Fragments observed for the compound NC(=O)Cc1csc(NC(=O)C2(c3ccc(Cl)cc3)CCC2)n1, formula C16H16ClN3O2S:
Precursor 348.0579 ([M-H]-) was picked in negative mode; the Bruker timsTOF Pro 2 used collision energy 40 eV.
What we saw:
305.054 517 C15H14ClN2OS-
277.023 302 C13H10ClN2OS-
243.032 111
233.049 999
222.015 122
205.018 626
165.048 265 C10H10Cl-
150.996 165 C8H4ClO-
